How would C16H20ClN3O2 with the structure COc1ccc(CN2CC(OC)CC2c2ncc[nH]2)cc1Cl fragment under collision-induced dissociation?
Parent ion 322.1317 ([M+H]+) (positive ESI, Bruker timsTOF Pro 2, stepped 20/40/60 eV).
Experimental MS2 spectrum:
Big peaks [above 30% of base peak]: 254.0951, 155.0265 | Mid-size peaks [5-30%]: 322.1324, 105.0339, 77.0387 | Small peaks [below 5%]: 223.0646
CCS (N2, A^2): 168.2
